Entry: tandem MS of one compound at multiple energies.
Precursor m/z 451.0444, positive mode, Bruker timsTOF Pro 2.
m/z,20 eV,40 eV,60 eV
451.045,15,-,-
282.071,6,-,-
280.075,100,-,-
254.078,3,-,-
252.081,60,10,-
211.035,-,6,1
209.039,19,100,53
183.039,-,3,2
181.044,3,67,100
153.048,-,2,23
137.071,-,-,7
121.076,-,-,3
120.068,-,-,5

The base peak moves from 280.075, C12H14N3O3S+, at the lowest energy to 181.044, C8H9N2OS+, at the highest.
Question: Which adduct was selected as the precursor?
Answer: [M+H]+
Question: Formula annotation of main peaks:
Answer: 280.075 C12H14N3O3S+, 252.081 C11H14N3O2S+, 181.044 C8H9N2OS+, 153.048 C7H9N2S+
Question: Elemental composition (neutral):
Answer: C18H19BrN4O3S
Question: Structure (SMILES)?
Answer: CN(CC(=O)Nc1ccccc1Br)C(=O)Cc1csc(N2CCCC2=O)n1
